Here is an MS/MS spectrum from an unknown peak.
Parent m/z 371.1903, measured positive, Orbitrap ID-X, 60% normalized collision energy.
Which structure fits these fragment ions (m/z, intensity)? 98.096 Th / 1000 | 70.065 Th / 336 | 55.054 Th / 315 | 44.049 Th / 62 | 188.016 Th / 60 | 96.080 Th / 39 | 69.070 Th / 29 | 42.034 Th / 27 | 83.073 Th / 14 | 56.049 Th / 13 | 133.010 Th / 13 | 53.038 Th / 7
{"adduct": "[M+H]+", "formula": "C20H26N4OS", "smiles": "CN1CCC(N2CCN(C(=O)c3ccc(-c4cccs4)nc3)CC2)CC1", "name": "1-(1-METHYLPIPERIDIN-4-YL)-4-[6-(THIOPHEN-2-YL)PYRIDINE-3-CARBONYL]PIPERAZINE"}
